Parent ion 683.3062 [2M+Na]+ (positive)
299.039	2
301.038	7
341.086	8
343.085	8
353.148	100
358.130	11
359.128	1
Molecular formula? C18H22N2O4. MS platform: Bruker timsTOF Pro 2. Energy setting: 40 eV. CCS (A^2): 246.0.
